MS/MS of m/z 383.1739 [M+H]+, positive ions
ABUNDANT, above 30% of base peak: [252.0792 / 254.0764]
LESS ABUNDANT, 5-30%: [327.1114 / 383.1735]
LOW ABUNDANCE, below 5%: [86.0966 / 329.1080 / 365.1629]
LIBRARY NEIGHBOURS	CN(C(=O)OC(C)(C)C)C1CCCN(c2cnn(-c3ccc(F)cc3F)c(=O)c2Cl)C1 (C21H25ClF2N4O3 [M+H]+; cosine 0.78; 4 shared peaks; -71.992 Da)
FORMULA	C19H27ClN2O4
FRAGMENTS	327.1114 C15H20ClN2O4+, 252.0792 C13H15ClNO2+
SMILES	CCC(C)N(CC(=O)O)C(=O)c1cc(NC(=O)CC(C)(C)C)ccc1Cl
INSTRUMENT	Bruker timsTOF Pro 2
COLLISION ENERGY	20 eV
CCS	193.3
